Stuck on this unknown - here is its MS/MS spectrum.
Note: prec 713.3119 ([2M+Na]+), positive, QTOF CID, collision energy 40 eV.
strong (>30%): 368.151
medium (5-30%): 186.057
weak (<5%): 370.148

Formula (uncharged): C16H27NO5S. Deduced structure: CS(=O)(=O)CC1CCCN1C(=O)CC1(CC(=O)O)CCCCC1.
